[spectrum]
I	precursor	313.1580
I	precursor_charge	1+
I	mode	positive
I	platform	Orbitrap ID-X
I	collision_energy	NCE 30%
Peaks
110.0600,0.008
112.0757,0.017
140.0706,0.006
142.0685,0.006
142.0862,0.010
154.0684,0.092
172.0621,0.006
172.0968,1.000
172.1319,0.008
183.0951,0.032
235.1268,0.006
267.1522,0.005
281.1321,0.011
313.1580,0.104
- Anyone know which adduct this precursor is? [M+H]+
- Molecular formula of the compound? C15H24N2O3S
- Proposed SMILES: COC1(C(=O)O)CCN(Cc2nc(C(C)(C)C)cs2)CC1
